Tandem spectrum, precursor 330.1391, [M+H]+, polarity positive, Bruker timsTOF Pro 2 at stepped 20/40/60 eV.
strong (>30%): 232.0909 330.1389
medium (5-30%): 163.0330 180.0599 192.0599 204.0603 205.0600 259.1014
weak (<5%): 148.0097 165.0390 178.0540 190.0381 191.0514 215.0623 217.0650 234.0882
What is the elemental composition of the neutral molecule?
C16H19N5OS
Structure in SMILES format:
CCc1nc(C2CCCN2c2ncnc3sc(CC)cc23)no1
